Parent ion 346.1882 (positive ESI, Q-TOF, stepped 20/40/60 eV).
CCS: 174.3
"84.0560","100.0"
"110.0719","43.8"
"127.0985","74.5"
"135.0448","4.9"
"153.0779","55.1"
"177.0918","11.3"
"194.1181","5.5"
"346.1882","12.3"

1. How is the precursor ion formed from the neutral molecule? [M+H]+
2. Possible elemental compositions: C17H23N5O3 (+2.4 ppm), C11H24N9O2P (+5.4 ppm), C13H29ClFN3O4 (-6.2 ppm), C17H26ClF2N3 (+7.5 ppm), C10H28FN7OS2 (+8.2 ppm); 36 CHNOPSFCl formulas within 10 ppm
3. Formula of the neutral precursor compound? C17H23N5O3
4. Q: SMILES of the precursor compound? O1COc2cc(C(C)(C)CNC(=O)NC(C)c3nncn3C)ccc21
